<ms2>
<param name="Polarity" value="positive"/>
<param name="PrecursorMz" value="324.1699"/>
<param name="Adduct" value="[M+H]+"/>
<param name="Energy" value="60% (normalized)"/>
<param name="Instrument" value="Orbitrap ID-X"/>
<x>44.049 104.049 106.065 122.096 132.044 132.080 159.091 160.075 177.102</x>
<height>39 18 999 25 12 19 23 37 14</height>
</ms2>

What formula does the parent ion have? C19H22N3O2+
Q: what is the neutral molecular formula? C19H21N3O2
Sum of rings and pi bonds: 11
Please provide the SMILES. Cc1cc(C)cc(NC(=O)NC2CCN(c3ccccc3)C2=O)c1
Substance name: 1-(3,5-DIMETHYLPHENYL)-3-(2-OXO-1-PHENYLPYRROLIDIN-3-YL)UREA
